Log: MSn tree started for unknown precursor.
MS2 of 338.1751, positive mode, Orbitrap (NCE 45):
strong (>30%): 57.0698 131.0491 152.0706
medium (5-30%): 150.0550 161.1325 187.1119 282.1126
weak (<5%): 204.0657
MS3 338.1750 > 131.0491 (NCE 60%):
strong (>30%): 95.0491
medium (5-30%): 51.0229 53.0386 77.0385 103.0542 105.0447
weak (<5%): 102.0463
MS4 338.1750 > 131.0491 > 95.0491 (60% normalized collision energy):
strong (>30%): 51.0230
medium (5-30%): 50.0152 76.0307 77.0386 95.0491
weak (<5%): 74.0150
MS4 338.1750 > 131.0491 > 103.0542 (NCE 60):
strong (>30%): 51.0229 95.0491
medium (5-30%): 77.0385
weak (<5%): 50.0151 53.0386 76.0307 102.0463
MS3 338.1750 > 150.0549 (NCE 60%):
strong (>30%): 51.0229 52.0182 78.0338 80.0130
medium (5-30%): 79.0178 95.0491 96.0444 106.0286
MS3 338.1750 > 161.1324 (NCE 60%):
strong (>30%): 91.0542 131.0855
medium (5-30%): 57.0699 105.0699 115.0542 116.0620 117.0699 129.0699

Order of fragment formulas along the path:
C21H24NO3+ -(C12H17NO2)-> C9H7O+ -(C3)-> C6H7O+
C21H24NO3+ -(C12H17NO2)-> C9H7O+ -(CO)-> C8H7+
C21H24NO3+ -(C13H16O)-> C8H8NO2+
C21H24NO3+ -(C9H7NO3)-> C12H17+
- Which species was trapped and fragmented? [M+H]+
- MolecularFormula: C21H23NO3
- How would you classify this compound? Cinnamic acids and derivatives / Cinnamic acid amides
- Proposed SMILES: CC(C)(C)c1ccc(C=CC(=O)Nc2ccc3c(c2)OCCO3)cc1
